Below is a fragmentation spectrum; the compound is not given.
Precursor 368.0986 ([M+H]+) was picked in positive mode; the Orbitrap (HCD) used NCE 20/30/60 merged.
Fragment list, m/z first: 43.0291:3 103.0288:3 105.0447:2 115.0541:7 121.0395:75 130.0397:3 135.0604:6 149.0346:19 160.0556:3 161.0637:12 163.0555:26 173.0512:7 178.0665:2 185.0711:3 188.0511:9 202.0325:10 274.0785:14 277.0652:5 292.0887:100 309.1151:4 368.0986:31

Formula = C18H14FN5OS
Class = Benzene and substituted derivatives / Anilides
Smiles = C1=CSC(N)=NC1(C)c1cc(NC(=O)c2ccc(C#N)cn2)ccc1F
Name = Atabecestat
